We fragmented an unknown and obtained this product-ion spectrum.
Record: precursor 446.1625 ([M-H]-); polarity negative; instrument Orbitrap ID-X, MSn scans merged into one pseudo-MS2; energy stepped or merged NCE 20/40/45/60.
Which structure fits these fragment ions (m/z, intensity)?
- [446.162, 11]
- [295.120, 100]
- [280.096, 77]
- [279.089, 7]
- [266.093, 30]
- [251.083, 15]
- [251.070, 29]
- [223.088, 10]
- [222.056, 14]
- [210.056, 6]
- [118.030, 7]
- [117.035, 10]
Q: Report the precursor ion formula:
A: C24H21FN5O3-
Q: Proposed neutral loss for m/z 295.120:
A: C8H6FNO
Q: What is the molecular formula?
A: C24H22FN5O3
Q: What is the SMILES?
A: COc1ccc(-c2cc3nc4c(c(=O)n3[nH]2)CN(C(=O)NCc2cccc(F)c2)CC4)cc1
